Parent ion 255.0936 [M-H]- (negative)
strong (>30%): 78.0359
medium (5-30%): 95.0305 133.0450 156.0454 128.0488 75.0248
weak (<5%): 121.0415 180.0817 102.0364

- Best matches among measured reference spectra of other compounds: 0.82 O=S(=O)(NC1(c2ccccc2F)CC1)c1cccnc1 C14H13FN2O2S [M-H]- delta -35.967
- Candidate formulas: C15H13FN2O (-1.2 ppm), C18H12N2 (+3.2 ppm), C10H13F5N2 (+3.9 ppm), C11H22Cl2O2 (+4.7 ppm), C15H16N2S (-9.9 ppm); 19 CHNOPSFCl formulas within 10 ppm
- Empirical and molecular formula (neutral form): C15H13FN2O
- What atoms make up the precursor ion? C15H12FN2O-
- What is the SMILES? O=C(NC1CC1c1ccccc1F)c1ccncc1
- Instrument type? Bruker timsTOF Pro 2
- Which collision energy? 40 eV
- CCS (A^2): 160.5
